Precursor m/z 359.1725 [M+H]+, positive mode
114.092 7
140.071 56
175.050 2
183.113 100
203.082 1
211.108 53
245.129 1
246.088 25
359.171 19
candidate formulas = C18H22N4O4 (+3.1 ppm), C15H26ClF3N2O2 (+4.8 ppm), C19H23FN4S (+6.9 ppm), C16H27F4O2P (-9.1 ppm), C17H27ClF4O (-9.6 ppm); 65 CHNOPSFCl formulas within 10 ppm
formula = C18H22N4O4
fragments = 246.088 C12H12N3O3+, 183.113 C9H15N2O2+, 140.071 C7H10NO2+
name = N-{1-[3-(2-methoxyphenyl)-1,2,4-oxadiazol-5-yl]ethyl}-8-oxa-3-azabicyclo[3.2.1]octane-3-carboxamide
smiles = COc1ccccc1-c1noc(C(C)NC(=O)N2CC3CCC(C2)O3)n1
instrument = Bruker timsTOF Pro 2
collision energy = 20 eV
